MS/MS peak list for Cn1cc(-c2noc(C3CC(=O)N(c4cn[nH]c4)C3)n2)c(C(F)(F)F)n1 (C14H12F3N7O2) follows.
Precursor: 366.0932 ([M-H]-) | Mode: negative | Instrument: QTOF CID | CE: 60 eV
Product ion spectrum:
90.0094: 0.05
91.0295: 0.07
92.0259: 0.46
92.0508: 0.09
94.0294: 0.07
94.0409: 0.12
106.0413: 0.22
108.0206: 0.23
118.0402: 0.91
120.0559: 1.00
122.0115: 0.24
147.0053: 0.06
148.0514: 0.84
161.0475: 0.04
174.0156: 0.99
189.0445: 0.04
CCS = 178.1
